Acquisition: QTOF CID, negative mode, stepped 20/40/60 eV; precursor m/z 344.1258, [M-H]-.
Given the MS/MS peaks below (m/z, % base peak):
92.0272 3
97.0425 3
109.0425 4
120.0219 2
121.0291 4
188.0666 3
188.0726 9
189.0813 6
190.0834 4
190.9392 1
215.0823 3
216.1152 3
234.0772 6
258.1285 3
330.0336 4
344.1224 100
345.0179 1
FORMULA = C17H19N3O5
GROUPS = carboxylic acid, amide, benzene ring, pyrrolidine
SMILES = CCc1nc(COc2ccc(C(=O)N3CCCC3C(=O)O)cc2)no1
